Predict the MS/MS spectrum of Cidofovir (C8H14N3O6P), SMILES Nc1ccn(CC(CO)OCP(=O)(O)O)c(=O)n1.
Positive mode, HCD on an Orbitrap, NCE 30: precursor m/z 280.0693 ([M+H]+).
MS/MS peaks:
112.0503 100 C4H6N3O+
262.0581 66 C8H13N3O5P+
168.0765 56 C7H10N3O2+
244.0477 31 C8H11N3O4P+
280.0689 14 C8H15N3O6P+
214.0374 11 C7H9N3O3P+
151.0152 8 C4H8O4P+
124.0503 7 C5H6N3O+
168.0420 6
150.0660 5 C7H8N3O+
112.9996 4 CH6O4P+
196.0367 3
